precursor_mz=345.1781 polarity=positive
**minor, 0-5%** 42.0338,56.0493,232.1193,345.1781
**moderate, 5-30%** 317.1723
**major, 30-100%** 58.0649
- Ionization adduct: [M+H]+
- Monoisotopic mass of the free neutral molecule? 344.1709
- So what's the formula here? C15H20N8O2
- Fragment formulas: 58.0649 C3H8N+
- MS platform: Orbitrap ID-X
- CE: merged NCE 15/20/60
